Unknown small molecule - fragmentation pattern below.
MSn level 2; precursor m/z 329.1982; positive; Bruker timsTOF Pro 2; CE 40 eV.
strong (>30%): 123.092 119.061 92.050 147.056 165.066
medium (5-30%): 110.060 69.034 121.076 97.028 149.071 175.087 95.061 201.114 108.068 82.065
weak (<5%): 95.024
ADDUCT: [M+H]+
NEUTRAL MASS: 328.1899
PRECURSOR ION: C18H25N4O2+
FRAGMENTS: 165.066 C8H9N2O2+, 147.056 C8H7N2O+, 123.092 C7H11N2+, 119.061 C7H7N2+, 92.050 C6H6N+
FORMULA: C18H24N4O2
RDBE: 9
GROUPS: amide; pyridine; pyrazole
SMILES: Cc1cccnc1N(C)C(=O)C1CCOC1c1ccnn1C(C)C
